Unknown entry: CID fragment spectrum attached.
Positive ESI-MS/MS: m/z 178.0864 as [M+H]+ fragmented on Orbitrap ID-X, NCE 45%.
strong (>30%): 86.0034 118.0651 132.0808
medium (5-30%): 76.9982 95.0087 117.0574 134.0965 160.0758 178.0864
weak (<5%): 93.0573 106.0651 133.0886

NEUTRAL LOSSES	CO2 (carbon dioxide) to 134.0965, CH2O2 (formic acid (or H2O + CO)) to 132.0808
FORMULA	C10H11NO2
SMILES	O=C(O)C1CC1c1cnccc1C
